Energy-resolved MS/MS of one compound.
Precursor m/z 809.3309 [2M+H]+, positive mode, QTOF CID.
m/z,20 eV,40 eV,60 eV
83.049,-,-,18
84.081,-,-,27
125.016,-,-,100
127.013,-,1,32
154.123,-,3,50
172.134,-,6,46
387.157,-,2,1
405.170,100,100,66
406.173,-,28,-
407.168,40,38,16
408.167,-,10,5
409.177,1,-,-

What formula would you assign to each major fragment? 172.134 C9H18NO2+, 154.123 C9H16NO+, 125.016 C7H6Cl+, 84.081 C5H10N+, 83.049 C5H7O+
Suggest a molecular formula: C20H25ClN4O3
2D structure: CC1(C)CN(C(=O)Nc2cnn(Cc3ccc(Cl)cc3)c2)CC2(CCOC2)O1
